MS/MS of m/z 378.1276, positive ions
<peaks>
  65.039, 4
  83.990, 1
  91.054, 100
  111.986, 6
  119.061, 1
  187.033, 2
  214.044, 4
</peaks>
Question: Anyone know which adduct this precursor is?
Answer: [M+H]+
Question: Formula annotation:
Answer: C21H19N3O2S
Question: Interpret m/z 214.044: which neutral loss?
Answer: C10H12O2
Question: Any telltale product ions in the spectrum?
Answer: 91.054 = benzyl/tropylium
Question: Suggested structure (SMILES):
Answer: CC1CN(C(=O)c2cscn2)c2ccccc2N(Cc2ccccc2)C1=O
Question: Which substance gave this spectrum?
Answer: 1-benzyl-3-methyl-5-(1,3-thiazole-4-carbonyl)-2,3,4,5-tetrahydro-1H-1,5-benzodiazepin-2-one
Question: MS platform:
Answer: Bruker timsTOF Pro 2
Question: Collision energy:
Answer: 60 eV
Question: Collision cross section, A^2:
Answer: 178.1
